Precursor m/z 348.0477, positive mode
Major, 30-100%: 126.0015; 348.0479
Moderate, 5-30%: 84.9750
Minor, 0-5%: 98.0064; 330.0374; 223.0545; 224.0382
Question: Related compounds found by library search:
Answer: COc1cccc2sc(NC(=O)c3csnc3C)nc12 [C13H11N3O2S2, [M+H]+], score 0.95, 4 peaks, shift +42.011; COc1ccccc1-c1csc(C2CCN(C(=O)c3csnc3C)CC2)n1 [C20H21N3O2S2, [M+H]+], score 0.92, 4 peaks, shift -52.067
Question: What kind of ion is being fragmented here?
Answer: [M+H]+
Question: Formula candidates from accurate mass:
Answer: C12H14NO9P (-0.6 ppm), C15H13N3O3S2 (+1.7 ppm), C12H11F2N3O5S (+4.8 ppm), C10H11FN5O6P (-7.7 ppm), C11H17Cl2F2N3OS (-9.6 ppm); 112 CHNOPSFCl formulas within 10 ppm
Question: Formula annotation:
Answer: C15H13N3O3S2
Question: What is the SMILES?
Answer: s1c(NC(=O)c2csnc2C)nc2cc3c(cc12)OCCCO3
Question: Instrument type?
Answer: Bruker timsTOF Pro 2
Question: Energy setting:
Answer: 20/40/60 eV combined
Question: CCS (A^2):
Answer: 180.6
